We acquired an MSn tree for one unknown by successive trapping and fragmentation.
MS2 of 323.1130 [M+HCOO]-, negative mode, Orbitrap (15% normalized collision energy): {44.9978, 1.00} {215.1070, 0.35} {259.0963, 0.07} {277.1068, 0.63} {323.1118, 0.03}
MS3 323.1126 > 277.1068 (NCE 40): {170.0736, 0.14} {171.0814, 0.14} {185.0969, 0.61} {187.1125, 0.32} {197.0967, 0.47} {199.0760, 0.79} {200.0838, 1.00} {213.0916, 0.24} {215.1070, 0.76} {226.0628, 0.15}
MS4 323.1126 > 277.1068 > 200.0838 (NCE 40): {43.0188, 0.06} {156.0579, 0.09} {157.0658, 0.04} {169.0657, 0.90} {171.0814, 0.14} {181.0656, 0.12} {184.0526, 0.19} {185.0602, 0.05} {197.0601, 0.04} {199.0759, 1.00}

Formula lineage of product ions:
C16H19O7- -(CH2O2)-> C15H17O5- -(C2H5O3)-> C13H12O2-
Which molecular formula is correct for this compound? C15H18O5. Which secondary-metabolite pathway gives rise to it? Terpenoids; Sesquiterpenoids; Guaiane sesquiterpenoids. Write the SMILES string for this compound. CC1=C2C(=O)C=C(CO)C2C2OC(=O)C(C)C2C(O)C1. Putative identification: 11beta,13-Dihydrolactucin. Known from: Cichorium intybus, Cichorium endivia, among others.
